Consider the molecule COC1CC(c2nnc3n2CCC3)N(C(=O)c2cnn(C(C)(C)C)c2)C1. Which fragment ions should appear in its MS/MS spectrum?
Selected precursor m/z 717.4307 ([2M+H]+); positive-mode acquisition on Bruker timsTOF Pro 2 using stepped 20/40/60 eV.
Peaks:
95.0248:3
151.0873:13
260.1520:7
303.1572:3
359.2202:100
CCS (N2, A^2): 262.9
